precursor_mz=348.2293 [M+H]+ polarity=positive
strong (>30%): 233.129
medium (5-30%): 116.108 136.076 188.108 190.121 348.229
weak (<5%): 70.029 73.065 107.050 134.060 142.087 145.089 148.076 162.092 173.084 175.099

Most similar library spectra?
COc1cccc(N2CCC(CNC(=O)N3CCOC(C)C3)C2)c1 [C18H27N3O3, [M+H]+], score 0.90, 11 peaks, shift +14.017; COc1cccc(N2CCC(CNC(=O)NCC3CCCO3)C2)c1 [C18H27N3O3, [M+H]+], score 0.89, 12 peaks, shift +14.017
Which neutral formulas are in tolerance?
C18H34ClNO3 (-2.0 ppm), C19H29N3O3 (+3.3 ppm), C13H30N7O2P (+6.2 ppm), C24H29NO (-8.3 ppm), C16H31ClFN5 (-9.2 ppm); 19 CHNOPSFCl formulas within 10 ppm
Neutral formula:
C19H29N3O3
What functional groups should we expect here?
methoxy; aniline nitrogen; urea; benzene ring; morpholine; pyrrolidine
Propose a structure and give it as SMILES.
COc1cccc(N2CCC(CNC(=O)N3CCOC(C)(C)C3)C2)c1
Exam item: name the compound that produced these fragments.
N-{[1-(3-methoxyphenyl)pyrrolidin-3-yl]methyl}-2,2-dimethylmorpholine-4-carboxamide
MS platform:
Bruker timsTOF Pro 2
CE:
stepped 20/40/60 eV
CCS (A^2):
185.9
